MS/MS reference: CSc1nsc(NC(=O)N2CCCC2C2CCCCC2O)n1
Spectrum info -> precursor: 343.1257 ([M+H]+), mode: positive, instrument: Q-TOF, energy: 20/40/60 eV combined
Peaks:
343.127  1.00 <C14H23N4O2S2+>, 325.116  0.09 <C14H21N4OS2+>, 196.134  0.10 <C11H18NO2+>, 178.123  0.06 <C11H16NO+>, 173.980  0.76 <C4H4N3OS2+>, 170.155  0.79 <C10H20NO+>, 152.144  0.36 <C10H18N+>, 150.128  0.02 <C10H16N+>, 148.000  0.08 <C3H6N3S2+>, 135.117  0.04 <C10H15+>, 114.056  0.23, 107.086  0.02 <C8H11+>, 105.979  0.25, 93.070  0.04 <C7H9+>, 79.054  0.02 <C6H7+>, 70.066  0.06 <C4H8N+>
